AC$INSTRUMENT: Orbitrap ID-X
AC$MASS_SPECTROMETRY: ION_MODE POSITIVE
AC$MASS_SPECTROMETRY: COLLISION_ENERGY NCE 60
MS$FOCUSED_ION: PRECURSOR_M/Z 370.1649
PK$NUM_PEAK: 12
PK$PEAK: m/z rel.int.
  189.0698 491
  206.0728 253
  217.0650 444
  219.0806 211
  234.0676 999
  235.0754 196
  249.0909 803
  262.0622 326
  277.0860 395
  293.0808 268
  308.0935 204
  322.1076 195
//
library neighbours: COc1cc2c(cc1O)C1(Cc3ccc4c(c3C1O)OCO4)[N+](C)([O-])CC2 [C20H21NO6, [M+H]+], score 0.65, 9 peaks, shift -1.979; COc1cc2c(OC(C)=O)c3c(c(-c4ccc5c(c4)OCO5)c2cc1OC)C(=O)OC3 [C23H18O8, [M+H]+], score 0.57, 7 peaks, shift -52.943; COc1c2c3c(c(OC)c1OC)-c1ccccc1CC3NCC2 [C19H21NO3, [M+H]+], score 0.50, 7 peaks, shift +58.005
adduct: [M+H]+
formula: C21H23NO5
fragments: 293.0808 C18H13O4+; 277.0860 C18H13O3+; 262.0622 C17H10O3+; 249.0909 C17H13O2+; 235.0754 C16H11O2+; 234.0676 C16H10O2+; 219.0806 C16H11O+; 217.0650 C16H9O+
class: Benzazepines
smiles: COc1cc2c(cc1O)C1(OC)Cc3ccc4c(c3C1N(C)CC2)OCO4
name: Fumaritridine
reported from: Fumaria rostellata
